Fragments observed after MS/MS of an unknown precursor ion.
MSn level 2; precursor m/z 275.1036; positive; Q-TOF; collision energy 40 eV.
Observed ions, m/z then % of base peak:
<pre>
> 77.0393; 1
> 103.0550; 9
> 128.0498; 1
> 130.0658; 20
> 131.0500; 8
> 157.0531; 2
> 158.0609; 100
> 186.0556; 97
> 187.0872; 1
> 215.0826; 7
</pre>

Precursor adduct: [M+H]+. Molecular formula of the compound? C14H14N2O4. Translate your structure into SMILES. COC(=O)CNC(=O)c1ccc(-c2ccco2)nc1C.
